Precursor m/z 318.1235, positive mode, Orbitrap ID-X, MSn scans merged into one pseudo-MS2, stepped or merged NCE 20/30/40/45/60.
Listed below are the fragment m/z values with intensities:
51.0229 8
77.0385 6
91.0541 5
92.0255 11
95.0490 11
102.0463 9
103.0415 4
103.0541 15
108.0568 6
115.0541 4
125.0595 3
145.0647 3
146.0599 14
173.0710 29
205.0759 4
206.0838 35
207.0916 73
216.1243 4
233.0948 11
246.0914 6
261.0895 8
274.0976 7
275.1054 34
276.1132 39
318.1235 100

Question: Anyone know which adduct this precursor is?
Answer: [M+H]+
Question: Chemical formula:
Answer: C19H15N3O2
Question: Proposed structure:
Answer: COc1cccc(-c2cc3nc(-c4ccccc4)cc(=O)n3[nH]2)c1
